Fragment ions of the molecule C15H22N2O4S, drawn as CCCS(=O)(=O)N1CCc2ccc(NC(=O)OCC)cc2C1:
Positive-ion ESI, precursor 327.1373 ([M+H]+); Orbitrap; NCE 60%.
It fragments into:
120.0803	999	C8H10N+
128.0491	167	C9H6N+
132.0804	249	C9H10N+
146.0596	960	C9H8NO+
147.0913	150	C9H11N2+
164.0703	335	C9H10NO2+
173.0707	447	C10H9N2O+
175.0863	168	C10H11N2O+
